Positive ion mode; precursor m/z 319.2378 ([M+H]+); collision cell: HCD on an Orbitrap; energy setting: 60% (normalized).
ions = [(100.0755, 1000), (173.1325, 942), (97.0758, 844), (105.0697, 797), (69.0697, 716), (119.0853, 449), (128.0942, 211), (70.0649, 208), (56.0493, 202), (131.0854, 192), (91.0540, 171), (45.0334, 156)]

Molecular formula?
C19H30N2O2
What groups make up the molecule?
alcohol; tertiary amine; benzene ring; piperazine
Best-matching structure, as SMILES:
OCCN1CCN(CC(O)c2ccc(C3CCCC3)cc2)CC1
